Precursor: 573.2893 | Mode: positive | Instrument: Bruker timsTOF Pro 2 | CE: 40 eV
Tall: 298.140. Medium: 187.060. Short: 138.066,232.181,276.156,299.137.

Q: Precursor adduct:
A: [2M+Na]+
Q: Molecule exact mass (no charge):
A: 275.1495
Q: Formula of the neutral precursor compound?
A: C12H17N7O
Q: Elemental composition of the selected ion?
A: C24H34N14NaO2+
Q: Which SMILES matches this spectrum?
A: n1c(C)cc(NC(=O)NC2CCCn3ncnc32)n1C
